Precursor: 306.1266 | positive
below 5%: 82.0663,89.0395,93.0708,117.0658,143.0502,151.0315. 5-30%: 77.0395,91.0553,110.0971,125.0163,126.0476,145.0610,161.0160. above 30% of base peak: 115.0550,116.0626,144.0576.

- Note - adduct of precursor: [M+H]+
- Which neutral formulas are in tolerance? C17H20ClNO2 (+3.5 ppm), C11H15N9S (+7.2 ppm), C11H20F4NO2P (+8.3 ppm); 41 CHNOPSFCl formulas within 10 ppm
- Give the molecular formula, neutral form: C17H20ClNO2
- Precursor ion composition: C17H21ClNO2+
- Exam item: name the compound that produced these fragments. (3aRS,6SR,6aSR)-1-[(1RS&,2RS&)-2-(3-chlorophenyl)cyclopropanecarbonyl]-octahydrocyclopenta[b]pyrrol-6-ol
- Output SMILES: O=C(C1CC1c1cccc(Cl)c1)N1CCC2CCC(O)C21
- Which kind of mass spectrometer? Bruker timsTOF Pro 2
- Energy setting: 60 eV
